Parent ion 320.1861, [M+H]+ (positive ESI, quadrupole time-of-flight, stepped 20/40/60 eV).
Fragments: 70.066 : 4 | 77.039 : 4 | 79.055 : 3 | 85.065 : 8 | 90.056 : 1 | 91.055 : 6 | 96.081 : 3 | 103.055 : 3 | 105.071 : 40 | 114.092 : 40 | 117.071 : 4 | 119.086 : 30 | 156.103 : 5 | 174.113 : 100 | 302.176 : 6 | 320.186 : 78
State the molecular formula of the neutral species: C18H25NO4. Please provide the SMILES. Cc1ccccc1CCC(=O)N(CCC(=O)O)CC1CCCO1. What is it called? 3-[3-(2-methylphenyl)-N-[(oxolan-2-yl)methyl]propanamido]propanoic acid.
